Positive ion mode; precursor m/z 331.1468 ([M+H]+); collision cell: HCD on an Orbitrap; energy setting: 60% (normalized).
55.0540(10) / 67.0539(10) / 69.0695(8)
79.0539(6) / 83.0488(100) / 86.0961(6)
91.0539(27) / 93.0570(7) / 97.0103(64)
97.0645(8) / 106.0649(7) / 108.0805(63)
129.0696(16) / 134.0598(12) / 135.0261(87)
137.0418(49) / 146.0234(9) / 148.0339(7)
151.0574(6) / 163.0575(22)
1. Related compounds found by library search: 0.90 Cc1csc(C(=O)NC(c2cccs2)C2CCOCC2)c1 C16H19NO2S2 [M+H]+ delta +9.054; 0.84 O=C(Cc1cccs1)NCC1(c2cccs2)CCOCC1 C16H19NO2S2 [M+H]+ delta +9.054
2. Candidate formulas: C12H25Cl2FN4O (+1.8 ppm), C18H22N2O2S (-2.0 ppm), C19H23O3P (+3.2 ppm), C13H25F2O5P (-3.8 ppm); 30 CHNOPSFCl formulas within 5 ppm
3. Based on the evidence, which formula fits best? C18H22N2O2S
4. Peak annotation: 137.0418 C8H9S+; 135.0261 C8H7S+; 108.0805 C7H10N+; 97.0103 C5H5S+; 83.0488 C5H7O+
5. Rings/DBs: 9
6. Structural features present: urea; benzene ring; thiophene
7. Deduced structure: Cc1ccccc1NC(=O)NCC1(c2cccs2)CCOCC1
